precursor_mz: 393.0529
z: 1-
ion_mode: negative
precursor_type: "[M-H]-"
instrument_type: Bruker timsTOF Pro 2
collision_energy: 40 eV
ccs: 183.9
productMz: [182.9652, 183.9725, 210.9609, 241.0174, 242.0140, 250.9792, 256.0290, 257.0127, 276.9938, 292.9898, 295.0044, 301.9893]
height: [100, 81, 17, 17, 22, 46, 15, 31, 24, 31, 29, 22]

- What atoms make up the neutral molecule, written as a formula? C17H16Cl2N4O3
- Connectivity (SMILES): CCc1nnc(C2CC(O)CN2C(=O)c2[nH]c3ccc(Cl)cc3c2Cl)o1
- Identify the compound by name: (3R,5R)-1-(3,5-dichloro-1H-indole-2-carbonyl)-5-(5-ethyl-1,3,4-oxadiazol-2-yl)pyrrolidin-3-ol
